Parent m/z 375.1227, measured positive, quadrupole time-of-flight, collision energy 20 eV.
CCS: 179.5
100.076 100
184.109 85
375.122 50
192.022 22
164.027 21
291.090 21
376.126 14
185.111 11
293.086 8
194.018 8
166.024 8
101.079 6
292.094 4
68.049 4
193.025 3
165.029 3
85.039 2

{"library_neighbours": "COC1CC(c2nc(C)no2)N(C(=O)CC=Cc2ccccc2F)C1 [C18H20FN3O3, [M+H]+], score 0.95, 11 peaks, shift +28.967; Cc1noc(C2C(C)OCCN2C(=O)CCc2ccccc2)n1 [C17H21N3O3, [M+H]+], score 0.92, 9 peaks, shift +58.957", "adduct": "[M+H]+", "candidate_formulas": "C18H19ClN4O3 (+2.3 ppm), C12H26N2O7S2 (-7.3 ppm), C17H24FO4PS (+10.0 ppm); 134 CHNOPSFCl formulas within 10 ppm", "formula": "C18H19ClN4O3", "smiles": "COC1CC(c2nnc(C)o2)N(C(=O)Cc2c[nH]c3cc(Cl)ccc23)C1", "name": "2-(6-chloro-1H-indol-3-yl)-1-[(2R,4R)-4-methoxy-2-(5-methyl-1,3,4-oxadiazol-2-yl)pyrrolidin-1-yl]ethan-1-one"}
